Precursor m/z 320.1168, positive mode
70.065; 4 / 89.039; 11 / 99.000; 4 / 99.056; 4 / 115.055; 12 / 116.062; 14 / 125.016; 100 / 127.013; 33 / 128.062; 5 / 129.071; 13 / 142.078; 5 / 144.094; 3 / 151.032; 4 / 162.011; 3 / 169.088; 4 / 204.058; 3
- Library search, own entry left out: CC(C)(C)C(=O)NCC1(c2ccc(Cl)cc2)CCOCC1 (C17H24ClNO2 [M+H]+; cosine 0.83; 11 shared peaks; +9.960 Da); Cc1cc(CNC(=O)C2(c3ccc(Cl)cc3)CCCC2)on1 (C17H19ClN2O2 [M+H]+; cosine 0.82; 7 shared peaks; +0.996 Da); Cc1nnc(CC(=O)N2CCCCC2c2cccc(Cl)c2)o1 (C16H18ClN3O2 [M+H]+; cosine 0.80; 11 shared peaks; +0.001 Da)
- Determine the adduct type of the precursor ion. [M+H]+
- Enter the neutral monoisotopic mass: 319.1088
- Anyone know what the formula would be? C16H18ClN3O2
- Label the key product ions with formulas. 129.071 C10H9+, 125.016 C7H6Cl+, 116.062 C9H8+
- Functional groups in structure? urea, benzene ring, pyrrolidine, aryl chloride
- 2D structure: Cc1cc(NC(=O)N2CCCC2Cc2ccccc2Cl)no1
- Which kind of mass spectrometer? Bruker timsTOF Pro 2
- Collision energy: 60 eV
- Collision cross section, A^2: 166.1
